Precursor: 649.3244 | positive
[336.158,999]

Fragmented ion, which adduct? [2M+Na]+. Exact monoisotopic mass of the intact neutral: 313.1678. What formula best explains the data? C19H23NO3. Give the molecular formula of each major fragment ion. 336.158 C19H23NNaO3+. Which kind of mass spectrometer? Bruker timsTOF Pro 2. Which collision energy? 20/40/60 eV combined. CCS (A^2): 249.8.
